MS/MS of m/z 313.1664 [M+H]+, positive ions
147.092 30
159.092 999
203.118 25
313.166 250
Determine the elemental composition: C17H20N4O2
Which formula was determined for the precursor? C17H21N4O2+
Major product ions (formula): 159.092 C10H11N2+, 147.092 C9H11N2+
Which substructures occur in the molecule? alcohol; benzene ring; pyridine; imidazole
Which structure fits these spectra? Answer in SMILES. CCn1c(CNc2ccc(OCCO)nc2)nc2ccccc21
Which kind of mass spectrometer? Bruker timsTOF Pro 2
Energy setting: 20 eV
CCS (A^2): 180.4
